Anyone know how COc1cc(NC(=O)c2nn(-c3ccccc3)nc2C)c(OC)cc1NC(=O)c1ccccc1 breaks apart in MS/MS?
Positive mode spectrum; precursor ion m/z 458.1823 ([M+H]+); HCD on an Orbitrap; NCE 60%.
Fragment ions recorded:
51.023:5 53.038:3 77.038:8[C6H5+] 95.049:48 103.054:3[C8H7+] 105.033:100[C7H5O+] 117.045:10[C7H5N2+] 186.066:33[C10H8N3O+] 204.077:6
